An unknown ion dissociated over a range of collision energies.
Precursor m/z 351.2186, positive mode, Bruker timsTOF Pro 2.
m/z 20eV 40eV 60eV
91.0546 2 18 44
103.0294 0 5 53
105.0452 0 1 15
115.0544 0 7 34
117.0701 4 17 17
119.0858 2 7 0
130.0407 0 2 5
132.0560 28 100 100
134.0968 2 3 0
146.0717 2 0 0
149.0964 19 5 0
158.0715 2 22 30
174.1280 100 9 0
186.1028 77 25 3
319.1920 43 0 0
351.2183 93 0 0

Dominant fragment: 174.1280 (C12H16N+) at low energy, 132.0560 (C7H6N3+) at high energy.
Precursor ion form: [M+H]+. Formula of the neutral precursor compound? C21H26N4O. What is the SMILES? COC(c1ccccc1)C(C)NC1CCN(c2ccc(C#N)cn2)CC1. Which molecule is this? 6-{4-[(1-methoxy-1-phenylpropan-2-yl)amino]piperidin-1-yl}pyridine-3-carbonitrile.
